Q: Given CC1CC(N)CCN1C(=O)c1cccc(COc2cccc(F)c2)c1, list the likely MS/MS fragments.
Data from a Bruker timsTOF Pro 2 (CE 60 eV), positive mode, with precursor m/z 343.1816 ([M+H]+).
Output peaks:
mz,intensity,formula
181.0655,2,
152.0631,3,
118.0422,39,
90.0467,100,C7H6+
89.0391,34,C7H5+
